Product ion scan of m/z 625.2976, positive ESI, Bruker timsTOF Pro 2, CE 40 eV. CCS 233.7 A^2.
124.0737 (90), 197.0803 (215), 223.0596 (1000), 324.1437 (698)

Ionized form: [2M+Na]+. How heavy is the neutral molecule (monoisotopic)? 301.1539. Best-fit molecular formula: C15H19N5O2. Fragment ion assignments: 324.1437 C15H19N5NaO2+, 223.0596 C10H8N4NaO+, 197.0803 C9H10N4Na+, 124.0737 C5H11NNaO+. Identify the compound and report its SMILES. Cc1cc(NC(=O)NCC2CCCO2)n(-c2ccccn2)n1.
